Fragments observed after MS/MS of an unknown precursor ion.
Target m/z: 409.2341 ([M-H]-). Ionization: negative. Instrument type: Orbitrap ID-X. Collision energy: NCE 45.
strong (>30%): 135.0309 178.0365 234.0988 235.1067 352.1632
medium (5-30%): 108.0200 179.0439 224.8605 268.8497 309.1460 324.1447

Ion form [M-H]-; neutral M computed as 409.2341 + 1.0073 = 410.2414.
We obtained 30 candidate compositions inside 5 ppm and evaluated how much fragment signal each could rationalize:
C19H34ClF3N4 -2.5 ppm, 84%
C22H30N6O2 -4.0 ppm, 93%
C14H32ClFN10O -4.7 ppm, 65%
Since C22H30N6O2 explains more fragment intensity than any rival, it was chosen (-4.0 ppm, RDBE 11).
Taking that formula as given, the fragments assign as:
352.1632 C18H20N6O2-, loss of C4H9
324.1447 C17H18N5O2-, loss of C5H11N
235.1067 C10H13N5O2-, loss of C12H16N
234.0988 C10H12N5O2-, loss of C12H17N
178.0365 C6H4N5O2-, loss of C16H25N
135.0309 C5H3N4O-, loss of C17H26N2O
108.0200 C4H2N3O-, loss of C18H27N3O
Annotated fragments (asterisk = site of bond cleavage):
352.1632 *Oc1nc(N)c2c(n1)N(Cc1cccc(CN3CCCC3)c1)CC(=O)N2
324.1447 *c1cccc(CN2CC(=O)Nc3c(N)nc(OCCCC)nc32)c1
235.1067 *N1CC(=O)Nc2c(N)nc(OCCCC)nc21
234.0988 *N1CC(=O)Nc2c(N)nc(OCCCC)nc21
It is Vesatolimod, C22H30N6O2; SMILES string CCCCOc1nc(N)c2c(n1)N(Cc1cccc(CN3CCCC3)c1)CC(=O)N2.
